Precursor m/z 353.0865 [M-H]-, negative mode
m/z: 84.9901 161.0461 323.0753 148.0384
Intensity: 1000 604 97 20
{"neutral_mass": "354.0940", "candidate_formulas": "C15H13F3N4O3 (-0.6 ppm), C12H14N6O7 (+3.9 ppm), C10H22ClF2N2O5P (+4.2 ppm), C15H16ClF5N2 (+4.4 ppm), C10H16F2N6O4S (+4.5 ppm); 58 CHNOPSFCl formulas within 5 ppm", "formula": "C15H13F3N4O3", "fragments": "323.0753 C14H10F3N4O2-; 161.0461 C7H5N4O-; 84.9901 CF3O-", "smiles": "n1cnc2onc(C)c2c1NC(CO)c1ccccc1OC(F)(F)F", "instrument": "Orbitrap ID-X", "collision_energy": "30% (normalized)"}
